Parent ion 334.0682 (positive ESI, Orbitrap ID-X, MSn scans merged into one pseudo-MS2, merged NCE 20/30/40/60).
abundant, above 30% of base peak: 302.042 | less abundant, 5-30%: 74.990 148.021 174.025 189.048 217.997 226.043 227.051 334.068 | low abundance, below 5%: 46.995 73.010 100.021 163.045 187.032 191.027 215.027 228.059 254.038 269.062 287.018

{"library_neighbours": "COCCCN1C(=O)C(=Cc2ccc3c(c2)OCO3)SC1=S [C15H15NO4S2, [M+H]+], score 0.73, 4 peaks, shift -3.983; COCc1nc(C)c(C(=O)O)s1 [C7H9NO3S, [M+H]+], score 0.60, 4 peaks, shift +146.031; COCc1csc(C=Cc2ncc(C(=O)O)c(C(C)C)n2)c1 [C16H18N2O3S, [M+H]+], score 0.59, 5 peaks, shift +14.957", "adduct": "[M+H]+", "formula": "C15H15N3O2S2", "fragments": "302.042 C14H12N3OS2+; 226.043 C12H8N3S+; 148.021 C8H6NS+", "smiles": "COC(=O)c1c(SC)nn(-c2nc3c(C)cccc3s2)c1C", "name": "methyl 5-methyl-1-(4-methyl-1,3-benzothiazol-2-yl)-3-(methylsulfanyl)-1H-pyrazole-4-carboxylate"}
